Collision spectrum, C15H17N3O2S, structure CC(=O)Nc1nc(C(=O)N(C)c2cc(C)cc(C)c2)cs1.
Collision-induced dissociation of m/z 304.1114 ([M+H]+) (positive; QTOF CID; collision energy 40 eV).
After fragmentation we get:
99.0013(8)(C3H3N2S+) 126.9963(100)(C4H3N2OS+) 169.0070(44)(C6H5N2O2S+)
